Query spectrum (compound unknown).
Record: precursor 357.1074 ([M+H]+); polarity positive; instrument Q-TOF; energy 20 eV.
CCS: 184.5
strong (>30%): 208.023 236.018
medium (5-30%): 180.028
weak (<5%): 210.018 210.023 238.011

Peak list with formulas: 236.018 C11H7FNO2S+, 208.023 C10H7FNOS+, 180.028 C9H7FNS+
What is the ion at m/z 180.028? C9H7FNS+
Determine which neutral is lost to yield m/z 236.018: C8H11N
Best-fit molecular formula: C19H17FN2O2S
How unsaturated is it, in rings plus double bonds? 12
Does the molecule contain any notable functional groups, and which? amide; benzene ring; thiazole; aryl fluoride
Enter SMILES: CCc1ccc(NC(=O)Cn2c(-c3cccc(F)c3)csc2=O)cc1
